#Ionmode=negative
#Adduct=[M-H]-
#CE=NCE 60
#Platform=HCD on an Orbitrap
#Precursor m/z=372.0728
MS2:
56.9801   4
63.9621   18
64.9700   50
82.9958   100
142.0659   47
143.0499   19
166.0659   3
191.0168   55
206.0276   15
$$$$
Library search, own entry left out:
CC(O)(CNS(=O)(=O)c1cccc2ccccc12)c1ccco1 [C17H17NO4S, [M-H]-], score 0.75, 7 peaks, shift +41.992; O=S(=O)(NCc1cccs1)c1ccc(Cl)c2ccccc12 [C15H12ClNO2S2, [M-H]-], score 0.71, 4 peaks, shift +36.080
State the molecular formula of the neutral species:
C19H19NO3S2
Interpreted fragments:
206.0276 C10H8NO2S-, 191.0168 C10H7O2S-, 82.9958 C4H3S-, 64.9700 HO2S-, 63.9621 O2S-
Putative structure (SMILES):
O=S(=O)(NCC(O)(c1cccs1)C1CC1)c1cccc2ccccc12
